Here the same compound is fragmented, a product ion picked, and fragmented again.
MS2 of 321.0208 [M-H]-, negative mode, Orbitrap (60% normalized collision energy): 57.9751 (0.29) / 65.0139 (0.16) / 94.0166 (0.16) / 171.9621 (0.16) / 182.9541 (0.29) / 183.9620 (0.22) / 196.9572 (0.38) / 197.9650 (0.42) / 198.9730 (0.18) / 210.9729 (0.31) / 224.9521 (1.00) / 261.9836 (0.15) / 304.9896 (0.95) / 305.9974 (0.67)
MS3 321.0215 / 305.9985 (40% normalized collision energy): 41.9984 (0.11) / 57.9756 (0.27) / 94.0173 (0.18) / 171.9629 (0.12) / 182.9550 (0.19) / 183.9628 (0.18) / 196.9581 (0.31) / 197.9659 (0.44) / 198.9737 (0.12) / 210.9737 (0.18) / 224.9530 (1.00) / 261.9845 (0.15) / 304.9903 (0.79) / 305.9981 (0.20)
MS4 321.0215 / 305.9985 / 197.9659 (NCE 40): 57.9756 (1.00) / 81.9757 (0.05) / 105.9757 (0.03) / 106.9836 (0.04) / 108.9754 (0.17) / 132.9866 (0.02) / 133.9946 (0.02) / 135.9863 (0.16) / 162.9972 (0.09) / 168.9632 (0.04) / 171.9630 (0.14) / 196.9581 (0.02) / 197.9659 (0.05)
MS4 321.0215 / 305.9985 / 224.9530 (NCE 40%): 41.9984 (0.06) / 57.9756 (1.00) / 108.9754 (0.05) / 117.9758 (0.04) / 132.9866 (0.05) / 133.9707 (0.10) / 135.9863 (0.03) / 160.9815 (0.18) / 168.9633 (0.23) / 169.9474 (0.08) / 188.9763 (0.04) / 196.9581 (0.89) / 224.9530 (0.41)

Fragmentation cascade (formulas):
C13H10ClN4O2S-, minus CH3 gives C12H7ClN4O2S-, minus C5H4N2O gives C7H3ClN2OS-
C13H10ClN4O2S-, minus CH3 gives C12H7ClN4O2S-, minus C4H5N2 gives C8H2ClN2O2S-
- Best-fit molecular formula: C13H11ClN4O2S
- Tentative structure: COc1ccc(Cl)c2sc(NC(=O)c3ccnn3C)nc12
